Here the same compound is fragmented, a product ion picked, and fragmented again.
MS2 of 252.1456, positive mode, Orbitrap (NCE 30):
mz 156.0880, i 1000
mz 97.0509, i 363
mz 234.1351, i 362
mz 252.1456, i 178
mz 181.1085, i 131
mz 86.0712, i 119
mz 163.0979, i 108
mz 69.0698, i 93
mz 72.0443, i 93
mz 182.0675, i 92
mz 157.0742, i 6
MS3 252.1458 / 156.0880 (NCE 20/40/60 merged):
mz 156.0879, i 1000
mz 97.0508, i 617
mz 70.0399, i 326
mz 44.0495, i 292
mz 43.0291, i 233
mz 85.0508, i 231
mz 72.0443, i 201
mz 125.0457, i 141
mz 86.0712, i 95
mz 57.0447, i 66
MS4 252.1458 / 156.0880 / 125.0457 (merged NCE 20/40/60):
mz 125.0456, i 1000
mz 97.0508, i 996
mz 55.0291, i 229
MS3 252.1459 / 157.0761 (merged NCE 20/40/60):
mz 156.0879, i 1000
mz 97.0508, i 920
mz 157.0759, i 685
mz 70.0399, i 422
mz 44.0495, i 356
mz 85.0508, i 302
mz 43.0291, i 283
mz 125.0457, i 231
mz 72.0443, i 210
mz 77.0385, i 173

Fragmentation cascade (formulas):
C11H18N5O2+, minus C6H8O gives C5H10N5O+, minus CH5N gives C4H5N4O+
1. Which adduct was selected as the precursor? [M+H]+
2. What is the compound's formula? C11H17N5O2
3. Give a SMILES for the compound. CNC(=O)Cn1cnc(NC(=O)CCC2CC2)n1
